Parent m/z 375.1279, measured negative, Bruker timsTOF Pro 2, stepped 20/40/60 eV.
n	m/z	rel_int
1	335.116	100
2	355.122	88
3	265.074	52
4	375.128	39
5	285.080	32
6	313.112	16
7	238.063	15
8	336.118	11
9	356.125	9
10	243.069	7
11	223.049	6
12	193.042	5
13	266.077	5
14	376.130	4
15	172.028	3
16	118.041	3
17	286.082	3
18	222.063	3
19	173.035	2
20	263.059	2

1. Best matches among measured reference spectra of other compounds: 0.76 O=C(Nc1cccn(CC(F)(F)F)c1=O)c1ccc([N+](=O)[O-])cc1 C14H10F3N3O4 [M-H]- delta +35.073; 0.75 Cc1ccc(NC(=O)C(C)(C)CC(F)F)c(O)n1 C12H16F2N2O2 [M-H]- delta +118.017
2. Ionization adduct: [M-H]-
3. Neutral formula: C18H18F2N4O3
4. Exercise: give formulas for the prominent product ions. 355.122 C18H16FN4O3-; 335.116 C18H15N4O3-; 193.042 C9H6FN2O2-
5. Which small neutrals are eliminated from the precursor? FH (hydrogen fluoride) to 355.122
6. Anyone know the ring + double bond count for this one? 11
7. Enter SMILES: C(C)(C)C(=O)Nc1cc(C(=O)Nc2cc(NC(C)=O)c(F)cc2F)ccn1
